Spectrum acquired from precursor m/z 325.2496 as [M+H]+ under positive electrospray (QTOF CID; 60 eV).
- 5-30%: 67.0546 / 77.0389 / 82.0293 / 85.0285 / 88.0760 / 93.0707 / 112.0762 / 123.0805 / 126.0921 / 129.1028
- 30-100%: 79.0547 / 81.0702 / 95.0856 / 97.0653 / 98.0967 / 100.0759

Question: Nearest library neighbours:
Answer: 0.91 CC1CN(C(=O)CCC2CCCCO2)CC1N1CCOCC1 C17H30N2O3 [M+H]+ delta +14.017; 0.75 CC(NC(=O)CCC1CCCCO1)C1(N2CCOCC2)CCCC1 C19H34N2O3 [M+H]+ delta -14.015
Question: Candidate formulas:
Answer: C18H32N2O3 (+3.2 ppm), C16H34F2N2S (+3.8 ppm), C12H33N6O2P (+6.4 ppm); 12 CHNOPSFCl formulas within 10 ppm
Question: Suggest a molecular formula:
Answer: C18H32N2O3
Question: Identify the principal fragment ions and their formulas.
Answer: 112.0762 C6H10NO+; 100.0759 C5H10NO+; 98.0967 C6H12N+; 97.0653 C6H9O+; 95.0856 C7H11+; 85.0285 C4H5O2+; 81.0702 C6H9+; 79.0547 C6H7+
Question: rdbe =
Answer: 4
Question: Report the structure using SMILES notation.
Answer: CCC1CN(C(=O)CCC2CCCCO2)CC1N1CCOCC1
